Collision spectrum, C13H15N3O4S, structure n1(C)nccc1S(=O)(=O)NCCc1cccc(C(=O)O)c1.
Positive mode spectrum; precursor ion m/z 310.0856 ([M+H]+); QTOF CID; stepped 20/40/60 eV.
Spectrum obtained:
MAJOR (> 30 %):
292.0758
MODERATE (5–30 %):
103.0551; 118.0658; 130.0659; 145.0073; 171.0924
MINOR (≤ 5 %):
77.0395; 91.0548; 105.0703; 115.0548; 155.0611; 156.0720; 157.0766; 184.0880; 210.0229
Collision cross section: 159.2
